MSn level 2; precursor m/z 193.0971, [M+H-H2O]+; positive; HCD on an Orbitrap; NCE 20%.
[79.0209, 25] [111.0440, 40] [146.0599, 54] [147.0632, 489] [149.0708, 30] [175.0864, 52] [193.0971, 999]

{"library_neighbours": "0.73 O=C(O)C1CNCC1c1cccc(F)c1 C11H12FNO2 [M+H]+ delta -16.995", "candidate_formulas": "C10H14N2O3 (-0.3 ppm), C8H16F2N2S (+0.8 ppm), C5H15ClN6O (+3.8 ppm)", "formula": "C10H14N2O3", "neutral_losses": "H2O (water) to 175.0864", "smiles": "Cn1ccnc1C1OCCCC1C(=O)O"}
